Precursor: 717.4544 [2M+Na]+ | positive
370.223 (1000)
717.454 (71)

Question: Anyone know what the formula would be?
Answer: C18H29N5O2
Question: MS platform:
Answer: Bruker timsTOF Pro 2
Question: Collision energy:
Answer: 20 eV
Question: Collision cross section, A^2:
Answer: 261.9
